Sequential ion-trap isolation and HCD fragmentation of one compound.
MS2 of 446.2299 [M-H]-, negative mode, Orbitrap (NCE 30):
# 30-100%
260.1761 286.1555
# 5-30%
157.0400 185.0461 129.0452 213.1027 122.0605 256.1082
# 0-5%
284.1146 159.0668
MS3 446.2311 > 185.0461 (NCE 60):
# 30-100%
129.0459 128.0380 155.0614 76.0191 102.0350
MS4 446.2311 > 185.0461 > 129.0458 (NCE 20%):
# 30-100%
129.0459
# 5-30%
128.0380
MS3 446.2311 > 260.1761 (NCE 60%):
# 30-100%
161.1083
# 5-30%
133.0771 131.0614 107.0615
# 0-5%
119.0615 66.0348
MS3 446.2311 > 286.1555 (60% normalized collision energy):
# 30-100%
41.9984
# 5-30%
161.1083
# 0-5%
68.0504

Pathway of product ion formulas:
C24H28N7O2- -(C15H23N3O)-> C9H5N4O- -(CN2O)-> C8H5N2-
C24H28N7O2- -(C9H6N4O)-> C15H22N3O-
C24H28N7O2- -(C8H8N4)-> C16H20N3O2-
1. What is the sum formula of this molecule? C24H29N7O2
2. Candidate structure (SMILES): CCCC(NC(=O)Cc1ccc(-n2cnnn2)cc1)C(=O)Nc1cccc(N2CCCC2)c1
